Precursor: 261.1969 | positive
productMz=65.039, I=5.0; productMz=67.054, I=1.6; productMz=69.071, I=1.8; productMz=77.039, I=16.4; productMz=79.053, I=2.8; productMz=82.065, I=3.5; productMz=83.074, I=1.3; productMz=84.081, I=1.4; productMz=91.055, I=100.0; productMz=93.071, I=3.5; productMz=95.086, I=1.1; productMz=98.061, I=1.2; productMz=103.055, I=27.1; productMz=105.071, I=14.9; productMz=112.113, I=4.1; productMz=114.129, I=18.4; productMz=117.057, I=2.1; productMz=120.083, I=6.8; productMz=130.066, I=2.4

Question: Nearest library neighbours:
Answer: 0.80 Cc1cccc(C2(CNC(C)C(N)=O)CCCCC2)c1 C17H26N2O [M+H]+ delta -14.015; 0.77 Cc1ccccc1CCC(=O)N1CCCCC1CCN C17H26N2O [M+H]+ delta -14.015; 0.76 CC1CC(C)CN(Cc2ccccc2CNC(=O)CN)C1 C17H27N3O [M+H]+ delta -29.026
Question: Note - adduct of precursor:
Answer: [M+H]+
Question: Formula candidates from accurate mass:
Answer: C13H25FN2O2 (-1.5 ppm), C16H24N2O (+2.9 ppm), C14H29O2P (-3.4 ppm), C15H29ClO (-4.1 ppm), C9H21FN8 (+8.8 ppm)
Question: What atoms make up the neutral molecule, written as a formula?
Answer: C16H24N2O
Question: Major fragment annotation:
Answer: 114.129 C7H16N+, 103.055 C8H7+, 91.055 C7H7+
Question: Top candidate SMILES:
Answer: NCC(C(=O)N1CCCCCCC1)c1ccccc1
Question: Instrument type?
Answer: Bruker timsTOF Pro 2
Question: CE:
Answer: 60 eV
Question: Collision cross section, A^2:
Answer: 163.6
